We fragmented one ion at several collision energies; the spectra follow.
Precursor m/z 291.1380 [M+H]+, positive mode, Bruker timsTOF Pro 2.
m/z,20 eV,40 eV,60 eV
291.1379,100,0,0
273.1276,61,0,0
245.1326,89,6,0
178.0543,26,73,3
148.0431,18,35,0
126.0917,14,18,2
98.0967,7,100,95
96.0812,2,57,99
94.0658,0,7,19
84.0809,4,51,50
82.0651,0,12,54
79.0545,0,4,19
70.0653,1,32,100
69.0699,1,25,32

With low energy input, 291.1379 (C12H23N2O4S+) is the prominent product ion; with high energy input, 70.0653 (C4H8N+) is.
Fragmentation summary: 273.1276 C12H21N2O3S+, 245.1326 C11H21N2O2S+, 178.0543 C6H12NO3S+, 148.0431 C5H10NO2S+, 126.0917 C7H12NO+, 98.0967 C6H12N+, 96.0812 C6H10N+, 94.0658 C6H8N+
Which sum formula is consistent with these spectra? C12H22N2O4S
Predicted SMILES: CC1CN(S(=O)(=O)N2CCCC2C)CCC1C(=O)O
Substance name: 3-methyl-1-[(2-methylpyrrolidin-1-yl)sulfonyl]piperidine-4-carboxylic acid
